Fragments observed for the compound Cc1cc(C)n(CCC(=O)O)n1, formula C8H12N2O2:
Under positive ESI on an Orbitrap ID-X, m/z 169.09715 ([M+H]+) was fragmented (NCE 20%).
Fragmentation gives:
+++ [above 30% of base peak]: 97.07589 [C5H9N2+]; 169.09704 [C8H13N2O2+]; 151.08650 [C8H11N2O+] | ++ [5-30%]: 55.01777 [C3H3O+]; 125.10701 [C7H13N2+] | + [below 5%]: 73.02825 [C3H5O2+]; 109.07598 [C6H9N2+]; 127.04992; 123.09135 [C7H11N2+]; 141.06566 [C6H9N2O2+]
